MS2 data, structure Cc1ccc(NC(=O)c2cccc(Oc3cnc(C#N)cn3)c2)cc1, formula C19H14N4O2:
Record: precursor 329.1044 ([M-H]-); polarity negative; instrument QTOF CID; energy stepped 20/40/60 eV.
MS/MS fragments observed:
120.0200 999 C5H2N3O-
223.0390 970 C12H5N3O2-
329.1056 397 C19H13N4O2-
194.0361 244 C11H4N3O-
302.0946 195 C18H12N3O2-
275.0841 121 C17H11N2O2-
222.0311 116 C12H4N3O2-
250.0883 88
196.0516 66 C11H6N3O-
92.0259 55 C4H2N3-
299.0953 38 C18H11N4O-
116.0249 37
Collision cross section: 187.6
